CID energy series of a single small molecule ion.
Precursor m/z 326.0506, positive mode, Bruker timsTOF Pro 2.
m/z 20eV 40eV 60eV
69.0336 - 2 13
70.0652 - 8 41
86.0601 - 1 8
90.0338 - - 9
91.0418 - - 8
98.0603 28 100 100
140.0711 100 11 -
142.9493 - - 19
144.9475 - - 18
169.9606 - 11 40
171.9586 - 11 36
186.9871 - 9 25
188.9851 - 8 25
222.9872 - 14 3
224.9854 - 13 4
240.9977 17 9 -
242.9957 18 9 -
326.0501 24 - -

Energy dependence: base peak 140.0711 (C7H10NO2+) at low CE -> 98.0603 (C5H8NO+) at high CE.
Which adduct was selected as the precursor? [M+H]+
Which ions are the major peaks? 240.9977 C9H10BrN2O+, 222.9872 C9H8BrN2+, 186.9871 C6H8BrN2+, 169.9606 C6H5BrN+, 140.0711 C7H10NO2+, 98.0603 C5H8NO+, 70.0652 C4H8N+, 69.0336 C4H5O+
Give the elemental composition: C13H16BrN3O2
Suggested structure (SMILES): Cc1nc(NC(=O)CCN2CCCC2=O)ccc1Br
